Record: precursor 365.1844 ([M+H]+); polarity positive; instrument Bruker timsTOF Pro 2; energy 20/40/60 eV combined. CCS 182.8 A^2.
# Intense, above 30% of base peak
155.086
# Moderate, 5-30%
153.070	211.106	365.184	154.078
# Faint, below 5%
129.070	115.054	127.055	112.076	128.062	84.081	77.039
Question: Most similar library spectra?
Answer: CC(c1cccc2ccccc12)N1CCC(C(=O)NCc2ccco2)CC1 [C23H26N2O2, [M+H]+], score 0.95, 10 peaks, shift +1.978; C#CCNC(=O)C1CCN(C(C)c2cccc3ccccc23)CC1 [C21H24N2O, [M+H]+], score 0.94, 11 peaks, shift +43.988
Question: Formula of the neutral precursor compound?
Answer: C20H23F3N2O
Question: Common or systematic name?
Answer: 1-[1-(naphthalen-1-yl)ethyl]-N-(2,2,2-trifluoroethyl)piperidine-4-carboxamide
Question: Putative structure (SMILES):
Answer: c12ccccc1cccc2C(C)N1CCC(C(=O)NCC(F)(F)F)CC1
